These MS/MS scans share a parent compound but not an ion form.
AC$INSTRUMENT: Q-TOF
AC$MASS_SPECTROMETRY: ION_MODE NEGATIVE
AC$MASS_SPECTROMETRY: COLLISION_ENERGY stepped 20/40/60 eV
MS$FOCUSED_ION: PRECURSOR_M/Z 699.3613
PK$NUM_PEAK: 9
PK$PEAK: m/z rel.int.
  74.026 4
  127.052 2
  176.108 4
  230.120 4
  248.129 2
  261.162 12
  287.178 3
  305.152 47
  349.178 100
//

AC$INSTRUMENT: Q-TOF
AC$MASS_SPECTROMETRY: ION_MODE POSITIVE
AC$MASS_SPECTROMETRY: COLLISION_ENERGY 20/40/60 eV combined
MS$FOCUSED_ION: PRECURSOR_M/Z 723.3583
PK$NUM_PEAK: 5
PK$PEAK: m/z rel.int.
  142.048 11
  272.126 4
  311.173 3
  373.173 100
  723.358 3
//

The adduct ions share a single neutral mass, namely 350.1843 from 699.3613 as [2M-H]-, 350.1845 from 723.3583 as [2M+Na]+.
Q: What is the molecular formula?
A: C18H26N2O5
Q: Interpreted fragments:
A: from the [2M-H]- precursor, 349.178 C18H25N2O5-, 305.152 C16H21N2O4-, 261.162 C15H21N2O2-, 230.120 C14H16NO2-, 176.108 C11H14NO-
Q: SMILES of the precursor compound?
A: CC(NC(=O)c1ccc(C(C)(C)C)cc1)C(=O)NC(C(=O)O)C(C)O
